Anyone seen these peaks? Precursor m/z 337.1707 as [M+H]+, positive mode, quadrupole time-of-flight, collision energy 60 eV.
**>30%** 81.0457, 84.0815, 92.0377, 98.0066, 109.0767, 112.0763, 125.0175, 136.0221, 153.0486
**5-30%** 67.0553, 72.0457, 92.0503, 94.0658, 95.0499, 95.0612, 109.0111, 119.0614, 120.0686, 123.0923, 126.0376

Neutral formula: C16H24N4O2S. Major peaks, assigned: 136.0221 C7H6NS+, 125.0175 C5H5N2S+, 109.0767 C6H9N2+, 98.0066 C4H4NS+, 81.0457 C4H5N2+. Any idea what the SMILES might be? CCn1cc(C2CSCCN2C(=O)C2CCCCC(=O)N2)cn1. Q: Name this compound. 7-[3-(1-ethyl-1H-pyrazol-4-yl)thiomorpholine-4-carbonyl]azepan-2-one.
